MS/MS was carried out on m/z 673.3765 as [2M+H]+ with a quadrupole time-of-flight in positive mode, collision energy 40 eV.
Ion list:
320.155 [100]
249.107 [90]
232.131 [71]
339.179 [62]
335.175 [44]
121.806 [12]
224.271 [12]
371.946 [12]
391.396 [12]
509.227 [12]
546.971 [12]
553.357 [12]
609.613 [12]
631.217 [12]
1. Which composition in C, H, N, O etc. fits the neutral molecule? C21H24N2O2
2. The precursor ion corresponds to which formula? C42H49N4O4+
3. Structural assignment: CC(CC(=O)N(Cc1cccc(C(N)=O)c1)C1CC1)c1ccccc1
